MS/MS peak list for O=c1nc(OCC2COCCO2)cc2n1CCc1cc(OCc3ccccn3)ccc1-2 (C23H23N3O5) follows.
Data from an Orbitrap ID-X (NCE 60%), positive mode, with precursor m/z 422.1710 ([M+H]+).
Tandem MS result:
45.033=35,57.033=65,59.049=4,75.044=19,92.049=4,93.057=49,101.060=15,110.060=14,159.068=3,187.064=3,201.066=14,202.074=51,230.069=100,279.113=7,322.119=21
